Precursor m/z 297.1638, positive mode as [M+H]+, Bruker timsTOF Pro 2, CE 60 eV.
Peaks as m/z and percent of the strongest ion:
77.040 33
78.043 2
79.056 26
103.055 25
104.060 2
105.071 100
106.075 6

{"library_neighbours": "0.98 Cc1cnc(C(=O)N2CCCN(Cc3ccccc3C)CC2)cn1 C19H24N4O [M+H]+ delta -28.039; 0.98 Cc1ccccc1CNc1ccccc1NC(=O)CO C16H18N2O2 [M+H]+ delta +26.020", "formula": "C15H24N2O2S", "diagnostic_ions": "77.040 = phenyl", "rdbe": "5", "groups": "tertiary amine; sulfonamide; benzene ring; piperidine", "smiles": "CCS(=O)(=O)NC1CCN(Cc2ccccc2C)CC1", "name": "N-{1-[(2-methylphenyl)methyl]piperidin-4-yl}ethane-1-sulfonamide"}
